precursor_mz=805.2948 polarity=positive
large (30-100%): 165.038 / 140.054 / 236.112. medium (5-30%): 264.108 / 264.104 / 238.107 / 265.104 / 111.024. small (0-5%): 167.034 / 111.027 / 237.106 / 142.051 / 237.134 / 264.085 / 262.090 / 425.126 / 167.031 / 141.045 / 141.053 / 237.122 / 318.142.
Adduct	[2M+H]+
Formula	C21H26N2O2S2
Precursor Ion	C42H53N4O4S4+
Fragments	236.112 C13H18NOS+; 165.038 C9H9OS+; 140.054 C7H10NS+
Smiles	s1cc(C(=O)NC(CCC)C(=O)N2CCc3sccc3C2)c2c1CCCC2
Instrument	Bruker timsTOF Pro 2
Collision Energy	60 eV
Ccs	275.1
